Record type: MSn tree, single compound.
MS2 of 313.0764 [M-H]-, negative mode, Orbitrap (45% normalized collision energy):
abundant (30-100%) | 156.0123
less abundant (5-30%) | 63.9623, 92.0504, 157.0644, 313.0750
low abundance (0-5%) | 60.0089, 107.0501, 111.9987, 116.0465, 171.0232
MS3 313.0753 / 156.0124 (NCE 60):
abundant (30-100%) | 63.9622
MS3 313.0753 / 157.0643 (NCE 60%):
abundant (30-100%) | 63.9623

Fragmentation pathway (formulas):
C15H13N4O2S-, minus C9H7N3 gives C6H6NO2S-
C15H13N4O2S-, minus C6H6NO2S gives C9H7N3-
{"formula": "C15H14N4O2S", "smiles": "Nc1ccc(S(=O)(=O)Nc2ccnn2-c2ccccc2)cc1", "name": "sulfaphenazole"}
